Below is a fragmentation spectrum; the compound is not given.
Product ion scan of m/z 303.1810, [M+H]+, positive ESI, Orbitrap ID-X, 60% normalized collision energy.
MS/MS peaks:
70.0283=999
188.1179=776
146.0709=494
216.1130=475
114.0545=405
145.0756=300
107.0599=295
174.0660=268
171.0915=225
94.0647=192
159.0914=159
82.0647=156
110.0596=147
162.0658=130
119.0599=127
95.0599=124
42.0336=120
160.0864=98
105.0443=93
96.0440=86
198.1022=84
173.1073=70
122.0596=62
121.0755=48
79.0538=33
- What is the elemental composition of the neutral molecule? C16H22N4O2
- Tentative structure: c1ccnc(N2CC3CCN(C(=O)N4CCOCC4)C3C2)c1
